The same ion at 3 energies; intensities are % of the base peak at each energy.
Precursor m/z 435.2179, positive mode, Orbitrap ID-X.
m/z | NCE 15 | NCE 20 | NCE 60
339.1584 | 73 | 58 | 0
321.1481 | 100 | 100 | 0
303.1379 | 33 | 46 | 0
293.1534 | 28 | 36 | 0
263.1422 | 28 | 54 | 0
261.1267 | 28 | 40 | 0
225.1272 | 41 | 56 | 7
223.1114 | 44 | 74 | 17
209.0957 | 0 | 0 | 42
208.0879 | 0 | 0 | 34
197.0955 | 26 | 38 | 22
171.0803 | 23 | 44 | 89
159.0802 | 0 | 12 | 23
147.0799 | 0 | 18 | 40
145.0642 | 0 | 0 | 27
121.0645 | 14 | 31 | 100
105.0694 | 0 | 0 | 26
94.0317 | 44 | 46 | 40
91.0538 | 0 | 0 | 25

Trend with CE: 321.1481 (C21H21O3+) dominant early, 121.0645 (C8H9O+) dominant late.
Q: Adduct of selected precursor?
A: [M+H]+
Q: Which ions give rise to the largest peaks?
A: 339.1584 C21H23O4+; 321.1481 C21H21O3+; 303.1379 C21H19O2+; 293.1534 C20H21O2+; 225.1272 C16H17O+; 223.1114 C16H15O+; 209.0957 C15H13O+; 197.0955 C14H13O+
Q: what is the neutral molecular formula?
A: C24H31FO6
Q: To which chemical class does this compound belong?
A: Lipids and lipid-like molecules > Steroids and steroid derivatives > Hydroxysteroids
Q: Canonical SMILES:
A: CC1(C)OC2CC3C4CC(F)C5=CC(=O)C=CC5(C)C4C(O)CC3(C)C2(C(=O)CO)O1
Q: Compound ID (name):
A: flunisolide
